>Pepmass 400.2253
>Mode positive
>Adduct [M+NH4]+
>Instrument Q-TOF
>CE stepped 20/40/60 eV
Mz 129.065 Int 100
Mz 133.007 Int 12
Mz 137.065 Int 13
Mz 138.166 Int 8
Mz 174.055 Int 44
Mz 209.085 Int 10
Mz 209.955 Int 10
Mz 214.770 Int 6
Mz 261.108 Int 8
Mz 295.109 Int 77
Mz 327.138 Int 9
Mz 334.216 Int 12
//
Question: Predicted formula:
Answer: C19H27FN2O5
Question: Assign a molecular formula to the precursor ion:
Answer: C19H31FN3O5+
Question: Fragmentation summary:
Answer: 327.138 C15H20FN2O5+; 295.109 C14H16FN2O4+; 209.085 C11H12FNO2+; 174.055 C10H8NO2+; 137.065 C8H8FN+; 129.065 C5H9N2O2+
Question: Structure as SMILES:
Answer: COC(C)(C(=O)NCC1(O)CN(C(=O)OC(C)(C)C)C1)c1ccccc1F
